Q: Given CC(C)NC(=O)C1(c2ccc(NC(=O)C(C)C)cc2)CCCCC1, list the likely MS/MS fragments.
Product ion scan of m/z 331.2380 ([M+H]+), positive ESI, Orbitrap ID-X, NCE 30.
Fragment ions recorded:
# peak_mz, rel_int, assignment
86.0598, 11, C4H8NO+
106.0650, 3, C7H8N+
126.0910, 2, C7H12NO+
164.1069, 9, C10H14NO+
168.1382, 21, C10H18NO+
174.1275, 2, C12H16N+
176.1069, 15, C11H14NO+
244.1694, 100, C16H22NO+
331.2380, 4, C20H31N2O2+
